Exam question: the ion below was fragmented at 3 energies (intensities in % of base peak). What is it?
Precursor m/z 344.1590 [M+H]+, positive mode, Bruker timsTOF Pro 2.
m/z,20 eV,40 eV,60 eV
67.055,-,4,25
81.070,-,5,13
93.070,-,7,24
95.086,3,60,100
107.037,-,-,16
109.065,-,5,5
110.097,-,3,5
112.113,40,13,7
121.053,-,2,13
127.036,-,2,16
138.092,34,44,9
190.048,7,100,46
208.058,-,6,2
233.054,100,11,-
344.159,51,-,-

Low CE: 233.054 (C9H8F3N2O2+) most intense. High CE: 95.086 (C7H11+) most intense.
FORMULA	C16H20F3N3O2
SMILES	O=C(NCc1cccc(OCC(F)(F)F)n1)N1CCC2CCCC21
